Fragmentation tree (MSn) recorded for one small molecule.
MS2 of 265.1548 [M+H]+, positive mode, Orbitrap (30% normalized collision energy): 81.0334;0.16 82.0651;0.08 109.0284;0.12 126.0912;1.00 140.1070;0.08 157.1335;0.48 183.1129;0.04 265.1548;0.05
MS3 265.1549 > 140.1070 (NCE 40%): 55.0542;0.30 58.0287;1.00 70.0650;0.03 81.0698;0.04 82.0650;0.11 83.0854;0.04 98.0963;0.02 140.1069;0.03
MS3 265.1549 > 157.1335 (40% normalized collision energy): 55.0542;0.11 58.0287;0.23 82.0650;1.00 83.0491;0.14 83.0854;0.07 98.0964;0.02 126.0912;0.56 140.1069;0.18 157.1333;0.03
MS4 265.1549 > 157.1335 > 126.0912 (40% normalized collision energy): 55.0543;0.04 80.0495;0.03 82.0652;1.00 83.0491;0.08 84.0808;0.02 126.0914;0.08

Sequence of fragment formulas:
C14H21N2O3+ -(C6H7NO2)-> C8H14NO+
C14H21N2O3+ -(C6H4O2)-> C8H17N2O+ -(CH5N)-> C7H12NO+
Formula	C14H20N2O3
Smiles	CNC(=O)CC1CCN(C(=O)Cc2ccoc2)CC1
